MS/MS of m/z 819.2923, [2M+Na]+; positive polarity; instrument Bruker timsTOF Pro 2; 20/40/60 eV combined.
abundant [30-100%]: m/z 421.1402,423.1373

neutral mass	398.1510
formula	C21H23ClN4O2
